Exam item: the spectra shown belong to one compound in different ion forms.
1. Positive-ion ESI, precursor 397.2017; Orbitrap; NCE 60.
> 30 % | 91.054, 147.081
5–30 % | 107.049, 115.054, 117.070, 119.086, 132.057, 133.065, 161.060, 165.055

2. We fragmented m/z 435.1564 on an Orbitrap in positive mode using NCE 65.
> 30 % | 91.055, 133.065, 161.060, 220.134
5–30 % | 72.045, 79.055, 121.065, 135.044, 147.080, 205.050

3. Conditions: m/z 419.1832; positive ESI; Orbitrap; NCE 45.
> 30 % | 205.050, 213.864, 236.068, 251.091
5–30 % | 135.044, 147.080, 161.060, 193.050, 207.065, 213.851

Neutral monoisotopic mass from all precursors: 396.1944 from 397.2017 as [M+H]+, 396.1932 from 435.1564 as [M+K]+, 396.1940 from 419.1832 as [M+Na]+.
Question: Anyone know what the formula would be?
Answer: C24H28O5
Question: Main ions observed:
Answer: from the [M+H]+ precursor, 147.081 C10H11O+, 132.057 C9H8O+, 117.070 C9H9+, 115.054 C9H7+, 91.054 C7H7+
Question: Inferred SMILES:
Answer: COc1ccc(C=CC(=O)c2c(OC)cc(OC)c(CC=C(C)C)c2OC)cc1
